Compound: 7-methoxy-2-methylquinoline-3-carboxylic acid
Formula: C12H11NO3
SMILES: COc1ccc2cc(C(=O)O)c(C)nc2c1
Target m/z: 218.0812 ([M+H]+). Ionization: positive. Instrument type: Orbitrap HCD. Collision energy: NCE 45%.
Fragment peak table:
175.063   100 "C10H9NO2+", 172.076   58 "C11H10NO+", 218.081   50 "C12H12NO3+", 203.058   26 "C11H9NO3+", 200.070   13 "C12H10NO2+", 131.073   9 "C9H9N+", 174.091   5 "C11H12NO+", 159.068   5 "C10H9NO+"
